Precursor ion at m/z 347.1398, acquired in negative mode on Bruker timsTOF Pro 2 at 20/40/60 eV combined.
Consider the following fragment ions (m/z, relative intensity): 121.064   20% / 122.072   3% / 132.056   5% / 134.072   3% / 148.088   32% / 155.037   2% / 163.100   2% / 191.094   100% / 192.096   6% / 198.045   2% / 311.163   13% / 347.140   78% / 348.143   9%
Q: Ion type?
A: [M-H]-
Q: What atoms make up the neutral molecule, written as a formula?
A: C16H21ClN6O
Q: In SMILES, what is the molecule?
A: Cc1nc(C2CCCCN2C(=O)c2nc(C(C)C)ncc2Cl)n[nH]1
